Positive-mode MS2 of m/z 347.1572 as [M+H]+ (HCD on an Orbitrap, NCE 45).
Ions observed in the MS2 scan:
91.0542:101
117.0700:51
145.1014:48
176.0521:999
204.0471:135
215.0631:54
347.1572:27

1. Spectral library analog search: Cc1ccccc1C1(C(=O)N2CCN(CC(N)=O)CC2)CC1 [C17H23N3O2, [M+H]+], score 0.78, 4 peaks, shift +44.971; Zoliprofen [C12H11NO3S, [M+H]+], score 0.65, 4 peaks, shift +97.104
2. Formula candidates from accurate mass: C11H22ClF3N6O (+1.0 ppm), C19H20F2N2O2 (+1.8 ppm), C16H24ClF5 (+3.6 ppm), C11H19FN8O4 (-4.1 ppm), C13H22F4N2O4 (-4.8 ppm); 32 CHNOPSFCl formulas within 5 ppm
3. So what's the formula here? C19H20F2N2O2
4. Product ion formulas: 215.0631 C9H9F2N2O2+, 117.0700 C9H9+, 91.0542 C7H7+
5. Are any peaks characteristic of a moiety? 91.0542 = benzyl/tropylium
6. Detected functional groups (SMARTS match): amide, benzene ring, pyridine, pyrrolidine
7. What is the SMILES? O=C(c1cc(OCC(F)F)ccn1)N1CCC(Cc2ccccc2)C1
